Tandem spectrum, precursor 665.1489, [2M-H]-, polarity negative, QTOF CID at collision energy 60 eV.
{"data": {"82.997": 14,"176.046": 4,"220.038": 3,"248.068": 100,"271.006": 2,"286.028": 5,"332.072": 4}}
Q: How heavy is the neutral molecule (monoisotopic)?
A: 333.0783
Q: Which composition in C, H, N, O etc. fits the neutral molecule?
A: C15H15N3O4S
Q: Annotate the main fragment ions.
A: 248.068 C11H10N3O4-, 82.997 C4H3S-
Q: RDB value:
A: 10
Q: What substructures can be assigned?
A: ester, thiophene, pyrimidine
Q: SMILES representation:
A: CCOC(=O)C1=C(C)Nc2[nH]c(=O)[nH]c(=O)c2C1c1cccs1
